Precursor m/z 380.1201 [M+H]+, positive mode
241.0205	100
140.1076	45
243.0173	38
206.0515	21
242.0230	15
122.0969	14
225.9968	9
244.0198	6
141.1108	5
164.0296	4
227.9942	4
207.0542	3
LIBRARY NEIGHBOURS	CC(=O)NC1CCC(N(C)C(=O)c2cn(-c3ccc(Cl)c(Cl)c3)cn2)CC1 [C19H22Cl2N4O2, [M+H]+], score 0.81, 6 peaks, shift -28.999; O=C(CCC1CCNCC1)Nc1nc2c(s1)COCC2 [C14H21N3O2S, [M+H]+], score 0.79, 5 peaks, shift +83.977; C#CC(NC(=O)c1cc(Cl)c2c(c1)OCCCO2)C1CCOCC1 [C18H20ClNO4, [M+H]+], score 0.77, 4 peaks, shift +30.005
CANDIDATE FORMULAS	C12H17F3N7O2P (-1.4 ppm), C18H22ClN3O2S (+1.8 ppm), C20H20ClF2NO2 (-5.9 ppm), C9H21ClF2N7O3P (+7.4 ppm), C16H21F3NO4P (-8.5 ppm); 124 CHNOPSFCl formulas within 10 ppm
FORMULA	C18H22ClN3O2S
SMILES	C(=O)(CCC1CCNCC1)Nc1nc(-c2ccc(OC)c(Cl)c2)cs1
NAME	N-[4-(3-chloro-4-methoxyphenyl)-1,3-thiazol-2-yl]-3-(piperidin-4-yl)propanamide
INSTRUMENT	Bruker timsTOF Pro 2
COLLISION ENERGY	40 eV
CCS	188.7
